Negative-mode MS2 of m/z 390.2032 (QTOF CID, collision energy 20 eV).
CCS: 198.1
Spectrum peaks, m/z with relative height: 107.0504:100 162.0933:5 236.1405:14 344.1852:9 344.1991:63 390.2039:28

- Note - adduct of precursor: [M+HCOO]-
- Calc. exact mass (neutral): 345.2052
- Which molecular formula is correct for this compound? C19H27N3O3
- Give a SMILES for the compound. Cc1cccc(OC(C)CNC(=O)NC(C)Cc2c(C)noc2C)c1
